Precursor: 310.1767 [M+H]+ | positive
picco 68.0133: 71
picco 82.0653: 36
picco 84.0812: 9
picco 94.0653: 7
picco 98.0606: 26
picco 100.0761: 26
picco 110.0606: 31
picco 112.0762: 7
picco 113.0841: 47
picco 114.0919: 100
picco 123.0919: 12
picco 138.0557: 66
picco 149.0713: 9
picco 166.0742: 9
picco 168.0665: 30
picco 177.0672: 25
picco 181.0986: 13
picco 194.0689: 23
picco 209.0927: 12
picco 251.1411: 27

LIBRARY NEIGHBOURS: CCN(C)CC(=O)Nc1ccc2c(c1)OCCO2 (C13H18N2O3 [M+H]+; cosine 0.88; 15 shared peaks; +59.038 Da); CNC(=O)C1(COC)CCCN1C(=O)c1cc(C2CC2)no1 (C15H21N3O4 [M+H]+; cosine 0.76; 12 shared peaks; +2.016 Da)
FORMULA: C15H23N3O4
FRAGMENTS: 138.0557 C7H8NO2+, 114.0919 C6H12NO+, 68.0133 C3H2NO+
SMILES: CNC(=O)C1(COC)CCCN1C(=O)c1cc(C(C)C)no1
INSTRUMENT: Bruker timsTOF Pro 2
COLLISION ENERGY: 40 eV
CCS: 174.3
